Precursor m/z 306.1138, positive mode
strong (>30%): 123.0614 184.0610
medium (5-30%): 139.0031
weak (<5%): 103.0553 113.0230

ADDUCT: [M+H]+
FORMULA: C16H16FNO4
FRAGMENTS: 184.0610 C8H10NO4+, 139.0031 C6H3O4+, 123.0614 C8H8F+
GROUPS: carboxylic acid; amide; benzene ring; furan; aryl fluoride
NAME: 5-{ethyl[1-(4-fluorophenyl)ethyl]carbamoyl}furan-3-carboxylic acid
SMILES: CCN(C(=O)c1cc(C(=O)O)co1)C(C)c1ccc(F)cc1
INSTRUMENT: Bruker timsTOF Pro 2
COLLISION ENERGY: 20 eV
CCS: 245.7
